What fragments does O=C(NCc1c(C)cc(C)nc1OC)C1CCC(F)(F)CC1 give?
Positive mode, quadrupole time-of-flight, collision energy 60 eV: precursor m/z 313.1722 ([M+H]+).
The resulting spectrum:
mz,intensity,formula
77.039,34,
91.055,48,
93.068,22,
106.066,57,C7H8N+
107.073,58,C7H9N+
116.050,27,C5H7FNO+
118.065,26,C8H8N+
120.081,49,C8H10N+
122.097,25,C8H12N+
134.060,27,C8H8NO+
135.068,100,C8H9NO+
150.092,42,C9H12NO+
